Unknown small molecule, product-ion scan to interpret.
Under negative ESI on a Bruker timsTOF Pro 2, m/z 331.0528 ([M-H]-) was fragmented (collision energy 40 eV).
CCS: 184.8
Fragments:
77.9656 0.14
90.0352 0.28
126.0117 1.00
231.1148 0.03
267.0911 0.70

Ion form [M-H]-; neutral M computed as 331.0528 + 1.0073 = 332.0601.
Formula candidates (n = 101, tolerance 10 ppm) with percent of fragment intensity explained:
C8H14F2N4O6S -0.4 ppm, 98%
C13H17ClN2O4S +1.0 ppm, 100%
C11H16N4O4S2 -3.7 ppm, 98%
Fragments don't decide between C13H17ClN2O4S and C11H16N4O4S2 here. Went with C13H17ClN2O4S (+1.0 ppm, RDBE 6).
Main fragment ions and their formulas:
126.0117 C6H5ClN-, loss of C7H11NO4S
90.0352 C6H4N-, loss of C7H12ClNO4S
77.9656 NO2S-, loss of C13H16ClNO2
Pieces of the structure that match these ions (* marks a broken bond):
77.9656 *S(N)(=O)=O
Top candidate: 3-chloro-N-[(oxan-3-yl)methyl]-4-sulfamoylbenzamide, C13H17ClN2O4S, SMILES NS(=O)(=O)c1ccc(C(=O)NCC2CCCOC2)cc1Cl
Stereochemical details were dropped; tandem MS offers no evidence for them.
